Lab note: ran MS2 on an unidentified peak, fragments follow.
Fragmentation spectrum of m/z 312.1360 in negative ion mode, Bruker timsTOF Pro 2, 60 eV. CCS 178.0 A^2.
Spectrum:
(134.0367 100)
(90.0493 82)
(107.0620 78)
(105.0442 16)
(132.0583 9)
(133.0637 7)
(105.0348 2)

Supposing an [M-H]- ion, M works out to 312.1360 + 1.0073 = 313.1433 Da.
Filtering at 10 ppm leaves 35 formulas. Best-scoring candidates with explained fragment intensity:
C10H19N9OS -0.2 ppm, 100%
C14H20FN3O4 -1.6 ppm, 100%
C17H19N3O3 +2.0 ppm, 100%
C12H20ClN7O +4.8 ppm, 100%
Rather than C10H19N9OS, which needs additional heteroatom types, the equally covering C17H19N3O3 is selected (+2.0 ppm, RDBE 10).
Peak-by-peak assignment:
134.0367 C6H4N3O-, loss of C11H14O2
132.0583 C7H6N3-, loss of C10H12O3
107.0620 C6H7N2-, loss of C11H11NO3
105.0442 C6H5N2-, loss of C11H13NO3
90.0493 C7H6-, loss of C10H12N3O3
Putative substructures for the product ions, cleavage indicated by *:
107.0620 *c1n[nH]c2c1CCC2
105.0442 *c1n[nH]c2c1CCC2
90.0493 *Cc1cccc(*)c1
Taken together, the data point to COC(=O)c1cccc(CCNC(=O)c2n[nH]c3c2CCC3)c1 (C17H19N3O3).
